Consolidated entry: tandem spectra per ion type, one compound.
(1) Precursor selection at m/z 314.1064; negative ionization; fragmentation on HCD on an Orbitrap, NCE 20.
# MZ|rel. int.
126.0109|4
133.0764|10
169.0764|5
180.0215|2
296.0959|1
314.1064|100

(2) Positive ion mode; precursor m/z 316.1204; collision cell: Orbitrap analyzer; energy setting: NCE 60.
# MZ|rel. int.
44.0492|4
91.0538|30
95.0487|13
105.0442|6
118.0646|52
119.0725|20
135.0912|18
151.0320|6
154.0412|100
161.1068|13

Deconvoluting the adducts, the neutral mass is 315.1137 from 314.1064 as [M-H]-; 315.1131 from 316.1204 as [M+H]+.
1. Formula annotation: C17H18ClN3O
2. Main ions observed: from the [M-H]- precursor, 169.0764 C11H9N2-; 133.0764 C8H9N2-; 126.0109 C6H5ClN-
3. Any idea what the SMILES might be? CC(=NNC(=O)C(C)Nc1cccc(Cl)c1)c1ccccc1
